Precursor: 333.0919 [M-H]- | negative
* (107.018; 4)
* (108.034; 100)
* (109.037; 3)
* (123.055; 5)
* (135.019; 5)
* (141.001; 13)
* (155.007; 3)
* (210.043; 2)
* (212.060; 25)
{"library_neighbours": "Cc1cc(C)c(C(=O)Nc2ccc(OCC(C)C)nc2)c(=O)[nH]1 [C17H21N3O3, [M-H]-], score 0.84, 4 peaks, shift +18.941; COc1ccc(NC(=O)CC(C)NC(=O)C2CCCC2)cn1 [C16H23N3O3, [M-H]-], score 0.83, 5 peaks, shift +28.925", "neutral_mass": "334.0987", "formula": "C16H18N2O4S", "precursor_ion": "C16H17N2O4S-", "rdbe": "9", "smiles": "c1(OC)ccc(NC(=O)c2ccccc2S(=O)(=O)C(C)C)cn1", "name": "N-(6-methoxypyridin-3-yl)-2-(propane-2-sulfonyl)benzamide", "instrument": "Bruker timsTOF Pro 2", "collision_energy": "40 eV", "ccs": "178.1"}
